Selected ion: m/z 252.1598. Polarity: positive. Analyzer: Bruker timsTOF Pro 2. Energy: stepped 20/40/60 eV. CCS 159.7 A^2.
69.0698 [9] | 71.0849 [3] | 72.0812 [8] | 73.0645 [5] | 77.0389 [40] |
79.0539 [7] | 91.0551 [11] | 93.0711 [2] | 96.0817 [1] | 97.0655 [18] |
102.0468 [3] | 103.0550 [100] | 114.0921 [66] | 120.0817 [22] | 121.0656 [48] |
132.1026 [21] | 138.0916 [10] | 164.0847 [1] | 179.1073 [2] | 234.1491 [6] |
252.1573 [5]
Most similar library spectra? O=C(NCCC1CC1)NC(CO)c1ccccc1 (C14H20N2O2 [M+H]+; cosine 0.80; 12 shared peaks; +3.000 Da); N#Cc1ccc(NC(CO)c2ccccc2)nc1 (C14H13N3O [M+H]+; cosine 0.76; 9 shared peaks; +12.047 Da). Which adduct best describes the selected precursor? [M+H]+. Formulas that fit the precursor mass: C7H21N7OS (-1.2 ppm), C14H21NO3 (+1.5 ppm), C7H18FN7O2 (+7.7 ppm); 8 CHNOPSFCl formulas within 10 ppm. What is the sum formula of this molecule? C14H21NO3. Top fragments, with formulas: 132.1026 C6H14NO2+, 121.0656 C8H9O+, 120.0817 C8H10N+, 114.0921 C6H12NO+, 103.0550 C8H7+, 97.0655 C6H9O+, 91.0551 C7H7+, 77.0389 C6H5+. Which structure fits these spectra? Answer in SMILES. CC(C)C(O)CC(=O)NC(CO)c1ccccc1.
